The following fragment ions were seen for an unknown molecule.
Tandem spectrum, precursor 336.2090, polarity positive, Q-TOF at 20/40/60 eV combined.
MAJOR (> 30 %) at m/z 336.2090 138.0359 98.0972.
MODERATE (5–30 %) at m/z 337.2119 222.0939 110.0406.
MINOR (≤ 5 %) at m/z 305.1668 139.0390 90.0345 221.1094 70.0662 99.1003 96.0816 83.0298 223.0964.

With [M+H]+ as the ion type, we get M = 336.2090 - 1.0073 = 335.2017.
The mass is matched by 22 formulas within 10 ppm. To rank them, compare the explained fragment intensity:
C18H26FN3O2 +2.4 ppm, 87%
C11H26FN9S +0.4 ppm, 81%
C13H27ClFN7 +5.0 ppm, 78%
C21H25N3O +5.9 ppm, 77%
C18H29N3OS -4.2 ppm, 75%
Of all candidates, C18H26FN3O2 explains the product ions best (+2.4 ppm, RDBE 7).
Interpretation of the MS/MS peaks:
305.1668 C17H22FN2O2+, loss of methylamine (CH5N)
222.0939 C12H13FNO2+, loss of C6H14N2
138.0359 C7H5FNO+, loss of C11H22N2O
110.0406 C6H5FN+, loss of C12H22N2O2
98.0972 C6H12N+, loss of C12H15FN2O2
Rough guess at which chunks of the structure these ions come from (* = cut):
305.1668 *CCCC(C*)NC(=O)c1ccc(NC(=O)CC(C)C)c(F)c1
222.0939 *C(=O)c1ccc(NC(=O)CC(C)C)c(F)c1
110.0406 *Nc1ccc(*)cc1F
98.0972 *C1CCCN(C)C1
Answer: 3-fluoro-4-(3-methylbutanamido)-N-(1-methylpiperidin-3-yl)benzamide; C18H26FN3O2; CC(C)CC(=O)Nc1ccc(C(=O)NC2CCCN(C)C2)cc1F
